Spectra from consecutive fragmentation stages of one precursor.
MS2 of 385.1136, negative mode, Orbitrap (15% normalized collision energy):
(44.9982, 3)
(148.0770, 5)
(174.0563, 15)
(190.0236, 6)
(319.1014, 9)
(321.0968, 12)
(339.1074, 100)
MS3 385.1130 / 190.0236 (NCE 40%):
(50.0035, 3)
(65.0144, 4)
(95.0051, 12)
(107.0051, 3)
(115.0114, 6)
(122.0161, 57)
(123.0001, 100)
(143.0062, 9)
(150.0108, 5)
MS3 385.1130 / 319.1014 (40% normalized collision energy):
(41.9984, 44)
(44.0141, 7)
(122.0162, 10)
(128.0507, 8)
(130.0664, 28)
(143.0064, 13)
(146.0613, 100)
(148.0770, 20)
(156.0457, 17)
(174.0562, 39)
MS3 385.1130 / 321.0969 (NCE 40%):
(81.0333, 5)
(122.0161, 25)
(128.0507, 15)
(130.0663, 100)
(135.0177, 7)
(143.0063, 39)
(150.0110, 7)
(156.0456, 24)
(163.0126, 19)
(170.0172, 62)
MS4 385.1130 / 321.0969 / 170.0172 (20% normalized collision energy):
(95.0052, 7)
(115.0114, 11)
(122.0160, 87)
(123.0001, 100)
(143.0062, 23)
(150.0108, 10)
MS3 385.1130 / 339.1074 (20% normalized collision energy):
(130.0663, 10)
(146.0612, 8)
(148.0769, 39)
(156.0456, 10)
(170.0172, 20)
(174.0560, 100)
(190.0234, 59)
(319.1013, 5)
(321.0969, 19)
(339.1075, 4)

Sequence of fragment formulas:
C16H16F3N4O4-, minus C10H13NO3 gives C6H3F3N3O-
C16H16F3N4O4-, minus CH3FO2 gives C15H13F2N4O2-
C16H16F3N4O4-, minus CH4O3 gives C15H12F3N4O-, minus C9H10FN gives C6H2F2N3O-
C16H16F3N4O4-, minus CH2O2 gives C15H14F3N4O2-
- Which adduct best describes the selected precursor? [M+HCOO]-
- Determine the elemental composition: C15H15F3N4O2
- 2D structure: O=C(Nc1cnn(CC(F)(F)F)c1)NC1c2ccccc2CC1O
